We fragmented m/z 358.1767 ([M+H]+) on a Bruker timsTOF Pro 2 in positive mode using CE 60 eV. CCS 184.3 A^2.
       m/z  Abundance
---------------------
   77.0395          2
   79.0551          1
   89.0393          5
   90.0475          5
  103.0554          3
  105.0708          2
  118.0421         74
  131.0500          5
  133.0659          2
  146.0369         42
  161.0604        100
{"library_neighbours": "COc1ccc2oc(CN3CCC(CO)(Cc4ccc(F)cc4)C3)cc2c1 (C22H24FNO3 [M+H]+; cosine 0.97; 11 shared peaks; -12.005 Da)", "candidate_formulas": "C12H23N9O2S (-0.3 ppm), C19H23N3O4 (+1.6 ppm), C12H28FN5O2S2 (+7.2 ppm), C15H25FN5O2P (-10.0 ppm); 55 CHNOPSFCl formulas within 10 ppm", "formula": "C19H23N3O4", "fragments": "161.0604 C10H9O2+, 131.0500 C9H7O+, 90.0475 C7H6+, 89.0393 C7H5+", "smiles": "COc1ccc2oc(CN3CCCC(O)(Cc4nc(C)no4)C3)cc2c1", "name": "1-[(5-methoxy-1-benzofuran-2-yl)methyl]-3-[(3-methyl-1,2,4-oxadiazol-5-yl)methyl]piperidin-3-ol"}
